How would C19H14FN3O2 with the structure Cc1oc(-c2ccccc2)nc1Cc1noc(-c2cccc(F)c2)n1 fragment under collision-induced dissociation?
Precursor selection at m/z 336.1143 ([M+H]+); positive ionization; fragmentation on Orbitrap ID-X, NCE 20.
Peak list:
105.0333  0.03
123.0238  0.29
172.0755  0.19 = C11H10NO+
215.0813  0.04
336.1133  1.00 = C19H15FN3O2+
